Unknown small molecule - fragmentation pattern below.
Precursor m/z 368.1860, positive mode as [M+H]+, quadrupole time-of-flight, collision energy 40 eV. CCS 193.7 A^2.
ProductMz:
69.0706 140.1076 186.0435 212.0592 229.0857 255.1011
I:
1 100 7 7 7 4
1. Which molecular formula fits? C17H26ClN5O2
2. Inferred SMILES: COc1ncc(Cl)c(N2CCN(CCNC(=O)C3CCCC3)CC2)n1
3. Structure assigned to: N-{2-[4-(5-chloro-2-methoxypyrimidin-4-yl)piperazin-1-yl]ethyl}cyclopentanecarboxamide
